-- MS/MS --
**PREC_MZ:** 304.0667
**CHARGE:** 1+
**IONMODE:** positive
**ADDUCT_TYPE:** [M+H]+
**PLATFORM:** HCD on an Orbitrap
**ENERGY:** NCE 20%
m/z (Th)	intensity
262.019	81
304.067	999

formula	C15H14ClN3S
fragments	262.019 C12H9ClN3S+
smiles	CC(C)Nc1ncnc2cc(-c3ccc(Cl)cc3)sc12
